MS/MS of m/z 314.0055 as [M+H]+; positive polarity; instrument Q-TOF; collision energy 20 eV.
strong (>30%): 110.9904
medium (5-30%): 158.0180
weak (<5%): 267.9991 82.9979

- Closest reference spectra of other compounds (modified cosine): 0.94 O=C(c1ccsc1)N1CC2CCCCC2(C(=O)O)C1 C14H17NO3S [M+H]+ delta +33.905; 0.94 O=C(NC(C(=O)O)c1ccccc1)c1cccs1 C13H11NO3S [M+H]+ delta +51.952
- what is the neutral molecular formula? C13H9ClFNO3S
- Formula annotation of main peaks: 267.9991 C12H8ClFNOS+; 158.0180 C7H6ClFN+; 110.9904 C5H3OS+
- In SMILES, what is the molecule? O=C(NC(C(=O)O)c1ccc(Cl)c(F)c1)c1cccs1
- Identify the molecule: 2-(4-chloro-3-fluorophenyl)-2-[(thiophen-2-yl)formamido]acetic acid
